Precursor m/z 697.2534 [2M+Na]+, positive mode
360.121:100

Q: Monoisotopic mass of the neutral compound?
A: 337.1314
Q: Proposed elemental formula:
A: C20H19NO4
Q: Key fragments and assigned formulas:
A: 360.121 C20H19NNaO4+
Q: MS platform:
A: Bruker timsTOF Pro 2
Q: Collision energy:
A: 20 eV
Q: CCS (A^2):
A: 263.8
